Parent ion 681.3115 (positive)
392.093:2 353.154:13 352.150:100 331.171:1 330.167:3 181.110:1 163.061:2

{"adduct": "[2M+Na]+", "neutral_mass": "329.1600", "formula": "C15H19N7O2", "smiles": "COC1CN(Cc2cc(-c3cnn(C)c3)no2)CC1c1c[nH]nn1", "instrument": "Bruker timsTOF Pro 2", "collision_energy": "stepped 20/40/60 eV", "ccs": "246.4"}
